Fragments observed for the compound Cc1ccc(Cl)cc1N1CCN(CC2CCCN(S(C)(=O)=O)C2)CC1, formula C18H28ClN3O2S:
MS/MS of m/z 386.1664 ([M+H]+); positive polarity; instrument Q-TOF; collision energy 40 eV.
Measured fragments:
Strong [30-100%]: 386.168 [C18H29ClN3O2S+],122.027 [C3H8NO2S+],176.074 [C7H14NO2S+] | Medium [5-30%]: 219.117,168.058 [C9H11ClN+],223.100 [C12H16ClN2+],98.097 [C6H12N+],208.077
Ion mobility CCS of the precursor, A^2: 192.8
